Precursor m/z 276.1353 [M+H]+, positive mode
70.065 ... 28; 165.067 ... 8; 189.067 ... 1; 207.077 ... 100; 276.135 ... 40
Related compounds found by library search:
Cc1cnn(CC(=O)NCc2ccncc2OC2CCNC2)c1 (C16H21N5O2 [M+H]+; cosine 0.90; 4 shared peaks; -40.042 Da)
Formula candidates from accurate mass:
C9H20F3N3OS (+0.4 ppm), C12H22NO4P (-2.3 ppm), C6H19ClFN7O2 (+2.7 ppm), C14H17N3O3 (+3.8 ppm), C8H19F2N3O5 (-4.6 ppm); 17 CHNOPSFCl formulas within 10 ppm
Which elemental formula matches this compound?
C14H17N3O3
Best-matching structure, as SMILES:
O=C(CC1CCCN1)Nc1ccc2c(c1)OCC(=O)N2
Instrument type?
Bruker timsTOF Pro 2
Energy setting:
20 eV
CCS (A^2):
172.1
